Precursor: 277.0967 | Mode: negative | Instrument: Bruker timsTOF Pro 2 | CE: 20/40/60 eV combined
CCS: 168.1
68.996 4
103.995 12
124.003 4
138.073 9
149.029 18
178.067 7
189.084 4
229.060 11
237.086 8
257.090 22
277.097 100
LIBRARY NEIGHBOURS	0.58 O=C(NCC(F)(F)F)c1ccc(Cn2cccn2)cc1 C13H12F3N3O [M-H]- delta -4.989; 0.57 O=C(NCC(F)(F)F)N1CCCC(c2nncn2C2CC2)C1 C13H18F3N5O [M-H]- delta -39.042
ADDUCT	[M-H]-
FORMULA	C12H14F4N2O
NAME	2-[ethyl(3-fluorophenyl)amino]-N-(2,2,2-trifluoroethyl)acetamide
SMILES	O=C(CN(CC)c1cccc(F)c1)NCC(F)(F)F
